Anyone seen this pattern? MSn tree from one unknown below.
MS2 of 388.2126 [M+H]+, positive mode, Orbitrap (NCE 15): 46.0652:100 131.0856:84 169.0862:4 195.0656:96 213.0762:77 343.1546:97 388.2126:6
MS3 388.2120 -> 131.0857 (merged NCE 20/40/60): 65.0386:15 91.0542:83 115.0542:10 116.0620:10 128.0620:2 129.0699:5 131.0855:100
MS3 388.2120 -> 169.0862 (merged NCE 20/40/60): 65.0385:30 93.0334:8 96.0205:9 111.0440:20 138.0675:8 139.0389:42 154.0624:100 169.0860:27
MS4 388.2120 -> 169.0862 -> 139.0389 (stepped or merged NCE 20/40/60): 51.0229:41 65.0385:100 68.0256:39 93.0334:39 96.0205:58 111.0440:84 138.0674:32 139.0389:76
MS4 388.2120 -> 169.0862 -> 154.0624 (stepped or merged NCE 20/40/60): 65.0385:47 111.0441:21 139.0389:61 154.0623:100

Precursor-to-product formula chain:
C22H30NO5+ -(C12H19NO5)-> C10H11+
C22H30NO5+ -(C13H17NO2)-> C9H13O3+ -(C2H6)-> C7H7O3+
C22H30NO5+ -(C13H17NO2)-> C9H13O3+ -(CH3)-> C8H10O3+
Give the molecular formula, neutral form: C22H29NO5
Identify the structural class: Benzene and substituted derivatives / Benzoic acids and derivatives
Structure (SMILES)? CCC(COC(=O)c1cc(OC)c(OC)c(OC)c1)(c1ccccc1)N(C)C
